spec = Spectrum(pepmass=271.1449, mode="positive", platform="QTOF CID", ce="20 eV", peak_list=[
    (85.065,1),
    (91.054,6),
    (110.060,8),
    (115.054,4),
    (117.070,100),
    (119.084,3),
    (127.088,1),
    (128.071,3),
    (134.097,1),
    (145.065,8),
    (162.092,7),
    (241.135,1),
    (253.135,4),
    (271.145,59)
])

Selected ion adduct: [M+H]+. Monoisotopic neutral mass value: 270.1368. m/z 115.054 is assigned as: C9H7+. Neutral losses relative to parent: H2O (water) to 253.135. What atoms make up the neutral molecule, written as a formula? C16H18N2O2. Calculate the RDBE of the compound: 9. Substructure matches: benzene ring. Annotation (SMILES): C1CC1(c1ccccc1)c1nc(CC2CCCO2)no1.
